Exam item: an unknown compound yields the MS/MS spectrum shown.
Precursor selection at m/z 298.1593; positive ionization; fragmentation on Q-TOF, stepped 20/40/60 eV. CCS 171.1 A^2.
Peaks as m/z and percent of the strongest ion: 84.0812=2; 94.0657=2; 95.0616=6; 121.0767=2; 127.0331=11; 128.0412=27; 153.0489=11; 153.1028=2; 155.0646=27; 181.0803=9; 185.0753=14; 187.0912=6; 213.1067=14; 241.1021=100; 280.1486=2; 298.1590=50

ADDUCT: [M+H]+
NEUTRAL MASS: 297.1511
FRAGMENTS: 241.1021 C11H17N2O2S+, 213.1067 C10H17N2OS+, 185.0753 C8H13N2OS+, 155.0646 C7H11N2S+, 128.0412 C5H8N2S+
FORMULA: C14H23N3O2S
RDBE: 5
SMILES: COCCn1c(SC(C)C(=O)NC2CC2)nc(C)c1C
